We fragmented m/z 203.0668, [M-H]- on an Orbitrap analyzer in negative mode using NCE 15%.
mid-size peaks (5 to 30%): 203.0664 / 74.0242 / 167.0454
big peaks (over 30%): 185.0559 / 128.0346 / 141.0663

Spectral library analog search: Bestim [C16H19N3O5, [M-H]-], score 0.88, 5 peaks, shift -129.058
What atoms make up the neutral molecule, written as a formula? C7H12N2O5
MS2 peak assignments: 185.0559 C7H9N2O4-; 141.0663 C6H9N2O2-; 128.0346 C5H6NO3-
Which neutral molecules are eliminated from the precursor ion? H2O (water) to 185.0559, C2H5NO2 (glycine) to 128.0346
Classification: Organic acids and derivatives / Carboxylic acids and derivatives
Natural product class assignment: Amino acids and Peptides; Small peptides
Structural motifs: carboxylic acid; amide; primary amine
Propose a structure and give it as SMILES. NC(CCC(=O)NCC(=O)O)C(=O)O
Exam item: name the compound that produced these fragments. gamma-Glu-Gly
Source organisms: Dietes robinsoniana, Dietes iridioides and 2 more
